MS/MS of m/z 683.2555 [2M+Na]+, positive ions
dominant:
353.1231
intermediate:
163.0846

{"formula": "C16H18N4O4", "smiles": "CC1(C)CNC(=O)C1NCc1nc(-c2ccc3c(c2)OCO3)no1", "instrument": "Bruker timsTOF Pro 2", "collision_energy": "60 eV", "ccs": "244.3"}
